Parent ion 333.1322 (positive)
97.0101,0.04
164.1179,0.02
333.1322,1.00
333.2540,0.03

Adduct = [M+Na]+
Candidate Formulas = C17H18N4O2 (0.0 ppm), C9H19F5N4O2 (+0.5 ppm), C11H24Cl2N6 (-3.1 ppm), C14H19FN4O3 (-3.7 ppm), C12H18F4N4O (+4.2 ppm); 17 CHNOPSFCl formulas within 5 ppm
Formula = C17H18N4O2
Smiles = Cn1cc(CC(=O)NCCn2ncccc2=O)c2ccccc21
Instrument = Orbitrap ID-X
Collision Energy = 20% (normalized)
